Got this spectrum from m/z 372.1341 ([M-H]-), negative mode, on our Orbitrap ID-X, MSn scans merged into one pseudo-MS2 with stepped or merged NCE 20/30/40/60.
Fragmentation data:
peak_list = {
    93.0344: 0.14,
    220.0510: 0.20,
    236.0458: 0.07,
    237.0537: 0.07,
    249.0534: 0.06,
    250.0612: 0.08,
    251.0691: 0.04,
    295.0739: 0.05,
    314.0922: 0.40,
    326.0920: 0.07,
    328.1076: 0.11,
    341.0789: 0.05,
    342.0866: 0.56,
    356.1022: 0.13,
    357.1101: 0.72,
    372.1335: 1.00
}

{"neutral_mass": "373.1426", "precursor_ion": "C22H18N3O3-", "fragments": "357.1101 C21H15N3O3-; 356.1022 C21H14N3O3-; 342.0866 C20H12N3O3-; 328.1076 C20H14N3O2-; 326.0920 C20H12N3O2-; 314.0922 C19H12N3O2-; 250.0612 C14H8N3O2-; 93.0344 C6H5O-", "neutral_losses": "CH3 (a methyl radical) to 357.1101", "formula": "C22H19N3O3", "rdbe": "15", "class": "Benzene and substituted derivatives / Diphenylethers", "groups": "methoxy; aniline nitrogen; benzene ring; pyrimidine", "smiles": "COc1cc2ncnc(Nc3ccc(Oc4ccccc4)cc3)c2cc1OC"}
